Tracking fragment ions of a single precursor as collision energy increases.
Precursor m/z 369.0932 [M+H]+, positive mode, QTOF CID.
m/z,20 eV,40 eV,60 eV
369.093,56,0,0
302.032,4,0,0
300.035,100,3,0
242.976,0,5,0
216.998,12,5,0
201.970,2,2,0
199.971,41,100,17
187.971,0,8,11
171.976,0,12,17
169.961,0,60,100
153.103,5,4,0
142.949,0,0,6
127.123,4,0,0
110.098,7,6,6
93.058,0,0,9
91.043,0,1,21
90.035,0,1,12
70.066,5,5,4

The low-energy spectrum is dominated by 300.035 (C11H15BrN3O2+), the high-energy spectrum by 169.961 (C6H5BrN+).
Fragments: 300.035 C11H15BrN3O2+, 216.998 C7H10BrN2O+, 199.971 C7H7BrNO+, 187.971 C6H7BrNO+, 171.976 C6H7BrN+, 169.961 C6H5BrN+, 91.043 C6H5N+, 90.035 C6H4N+
Formula: C15H21BrN4O2
Smiles: C(=O)(NCc1cc(Br)cnc1OC)NCC1CCN1C1CC1
